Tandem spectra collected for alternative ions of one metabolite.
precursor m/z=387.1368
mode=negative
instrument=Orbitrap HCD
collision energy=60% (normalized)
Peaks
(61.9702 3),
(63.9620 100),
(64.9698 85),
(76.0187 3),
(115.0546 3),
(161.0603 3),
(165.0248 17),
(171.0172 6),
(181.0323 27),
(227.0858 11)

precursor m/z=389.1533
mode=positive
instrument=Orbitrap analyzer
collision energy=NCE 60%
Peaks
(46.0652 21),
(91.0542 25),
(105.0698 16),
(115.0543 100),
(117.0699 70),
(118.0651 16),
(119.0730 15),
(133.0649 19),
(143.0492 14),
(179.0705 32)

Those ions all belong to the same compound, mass 388.1441 from 387.1368 as [M-H]-; 388.1460 from 389.1533 as [M+H]+.
1. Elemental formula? C20H24N2O4S
2. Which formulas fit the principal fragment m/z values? from the [M+H]+ precursor, 133.0649 C9H9O+, 117.0699 C9H9+, 115.0543 C9H7+, 91.0542 C7H7+, 46.0652 C2H8N+
3. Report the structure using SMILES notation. O=S(=O)(NCC(c1ccccc1)N(C)C)c1cc(C(=O)O)cc2c1CCC2
